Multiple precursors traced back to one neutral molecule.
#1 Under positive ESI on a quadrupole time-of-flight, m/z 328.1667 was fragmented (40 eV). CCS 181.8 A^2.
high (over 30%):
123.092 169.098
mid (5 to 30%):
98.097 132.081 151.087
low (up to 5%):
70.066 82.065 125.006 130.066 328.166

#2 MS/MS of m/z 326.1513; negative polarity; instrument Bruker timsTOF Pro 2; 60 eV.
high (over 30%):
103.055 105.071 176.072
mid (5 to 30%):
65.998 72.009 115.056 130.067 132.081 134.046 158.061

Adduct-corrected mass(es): 327.1594 from 328.1667 as [M+H]+; 327.1586 from 326.1513 as [M-H]-.
{"formula": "C18H21N3O3", "fragments": "from the [M+H]+ precursor, 151.087 C8H11N2O+; 132.081 C9H10N+; 123.092 C7H11N2+", "smiles": "Cc1nn(C)c(C)c1CC(=O)N1Cc2ccccc2CC1C(=O)O"}
